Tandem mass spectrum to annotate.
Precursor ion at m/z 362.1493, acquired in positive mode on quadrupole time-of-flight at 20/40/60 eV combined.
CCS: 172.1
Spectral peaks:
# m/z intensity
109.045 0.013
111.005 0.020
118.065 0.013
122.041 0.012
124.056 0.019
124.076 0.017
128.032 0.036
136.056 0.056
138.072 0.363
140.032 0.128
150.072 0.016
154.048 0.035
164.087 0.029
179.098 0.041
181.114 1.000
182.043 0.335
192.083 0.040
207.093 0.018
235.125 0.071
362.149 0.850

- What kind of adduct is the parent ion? [M+H]+
- Peak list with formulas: 182.043 C6H7F3NO2+; 140.032 C4H5F3NO+; 138.072 C8H9FN+
- Determine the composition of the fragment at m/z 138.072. C8H9FN+
- what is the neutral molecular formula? C16H19F4N3O2
- Structural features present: amide, aniline nitrogen, benzene ring, piperazine, trifluoromethyl, aryl fluoride
- Structure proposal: O=C(CC(F)(F)F)NCCC(=O)N1CCN(c2ccc(F)cc2)CC1
